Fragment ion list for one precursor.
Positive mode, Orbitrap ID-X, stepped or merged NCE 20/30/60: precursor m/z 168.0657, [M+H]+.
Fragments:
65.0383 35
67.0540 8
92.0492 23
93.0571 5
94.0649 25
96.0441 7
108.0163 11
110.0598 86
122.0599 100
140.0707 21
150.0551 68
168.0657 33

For [M+H]+ the neutral molecule weighs 168.0657 - 1.0073 = 167.0584.
5 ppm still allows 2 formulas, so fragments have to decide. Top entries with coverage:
C8H9NO3 +1.1 ppm, 97%
C6H11F2NS +2.4 ppm, 2%
m/z 122.0599 cannot arise from C6H11F2NS, but from C8H9NO3 it is readily C7H8NO+.
Fragment-based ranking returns C8H9NO3; error = +1.1 ppm, RDBE = 5.
What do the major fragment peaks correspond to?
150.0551 C8H8NO2+, loss of water (H2O)
140.0707 C7H10NO2+, loss of carbon monoxide (CO)
122.0599 C7H8NO+, loss of formic acid (or H2O + CO) (CH2O2)
110.0598 C6H8NO+, loss of C2H2O2
96.0441 C5H6NO+, loss of C3H4O2
94.0649 C6H8N+, loss of C2H2O3
92.0492 C6H6N+, loss of C2H4O3
So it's Cc1cccn(CC(=O)O)c1=O, which fits C8H9NO3.
